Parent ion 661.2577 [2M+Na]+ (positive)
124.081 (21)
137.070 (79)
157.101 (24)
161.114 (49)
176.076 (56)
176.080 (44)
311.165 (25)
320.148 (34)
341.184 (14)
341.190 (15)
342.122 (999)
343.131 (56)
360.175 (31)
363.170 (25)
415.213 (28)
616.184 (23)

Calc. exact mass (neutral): 319.1332. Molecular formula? C16H18FN3O3. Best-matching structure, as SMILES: Cc1cc(C(NC(=O)c2c(C)nn(C)c2C)C(=O)O)ccc1F. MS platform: Bruker timsTOF Pro 2. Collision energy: 20/40/60 eV combined. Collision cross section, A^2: 257.1.
